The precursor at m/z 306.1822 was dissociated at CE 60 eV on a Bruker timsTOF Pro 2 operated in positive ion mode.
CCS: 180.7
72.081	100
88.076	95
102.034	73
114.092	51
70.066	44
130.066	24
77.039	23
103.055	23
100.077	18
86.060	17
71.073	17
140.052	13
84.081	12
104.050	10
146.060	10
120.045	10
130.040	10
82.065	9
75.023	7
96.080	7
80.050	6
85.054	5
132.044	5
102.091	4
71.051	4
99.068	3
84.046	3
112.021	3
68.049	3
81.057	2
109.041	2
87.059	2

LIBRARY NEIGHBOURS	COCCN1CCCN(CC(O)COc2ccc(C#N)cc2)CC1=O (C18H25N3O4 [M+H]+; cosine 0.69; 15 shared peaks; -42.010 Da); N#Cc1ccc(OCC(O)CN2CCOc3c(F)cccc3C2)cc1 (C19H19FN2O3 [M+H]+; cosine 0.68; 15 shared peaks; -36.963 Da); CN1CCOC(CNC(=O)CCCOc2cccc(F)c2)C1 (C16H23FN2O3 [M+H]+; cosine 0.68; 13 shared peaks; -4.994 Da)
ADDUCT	[M+H]+
CANDIDATE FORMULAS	C16H23N3O3 (+3.2 ppm), C10H24N7O2P (+6.6 ppm), C13H27N3O3S (-7.8 ppm); 17 CHNOPSFCl formulas within 10 ppm
FORMULA	C16H23N3O3
FRAGMENTS	130.066 C9H8N+, 114.092 C6H12NO+, 103.055 C8H7+, 102.034 C7H4N+, 88.076 C4H10NO+, 77.039 C6H5+, 72.081 C4H10N+, 70.066 C4H8N+
DIAGNOSTIC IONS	100.077 = methylene-morpholinium; 77.039 = phenyl
GROUPS	alcohol, secondary amine, tertiary amine, nitrile, benzene ring, morpholine
SMILES	CN1CCOC(CNCC(O)COc2ccc(C#N)cc2)C1
NAME	4-(2-hydroxy-3-{[(4-methylmorpholin-2-yl)methyl]amino}propoxy)benzonitrile
